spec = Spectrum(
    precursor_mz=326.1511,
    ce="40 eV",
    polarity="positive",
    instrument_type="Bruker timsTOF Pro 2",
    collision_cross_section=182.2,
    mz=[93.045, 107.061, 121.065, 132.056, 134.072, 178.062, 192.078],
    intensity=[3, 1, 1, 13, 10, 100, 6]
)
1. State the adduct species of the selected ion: [M+H]+
2. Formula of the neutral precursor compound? C18H19N3O3
3. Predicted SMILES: COc1ccccc1CC(C)OC(=O)c1cnc2c(c1)ncn2C
